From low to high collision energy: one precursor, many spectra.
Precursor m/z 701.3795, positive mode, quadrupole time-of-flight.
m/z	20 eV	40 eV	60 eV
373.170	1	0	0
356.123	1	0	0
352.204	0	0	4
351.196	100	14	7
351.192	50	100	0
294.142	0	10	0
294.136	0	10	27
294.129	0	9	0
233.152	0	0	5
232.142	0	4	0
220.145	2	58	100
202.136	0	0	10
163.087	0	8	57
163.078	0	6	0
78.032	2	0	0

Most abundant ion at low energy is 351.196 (C19H23N6O+); at high energy it is 220.145 (C12H18N3O+).
ADDUCT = [2M+H]+
FORMULA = C19H22N6O
SMILES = Cn1ccnc1C1C(CNc2cccnc2C#N)CCC(=O)N1C1CC1
